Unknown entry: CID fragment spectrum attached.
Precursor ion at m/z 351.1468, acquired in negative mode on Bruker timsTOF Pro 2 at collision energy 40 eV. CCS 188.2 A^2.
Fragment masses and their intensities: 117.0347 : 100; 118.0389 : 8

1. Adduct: [M-H]-
2. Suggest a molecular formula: C19H20N4O3
3. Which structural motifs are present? amide; lactam; benzene ring; furan; imidazole
4. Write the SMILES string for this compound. CN1C(=O)CC(CNC(=O)c2cc3ccccc3o2)C1c1nccn1C
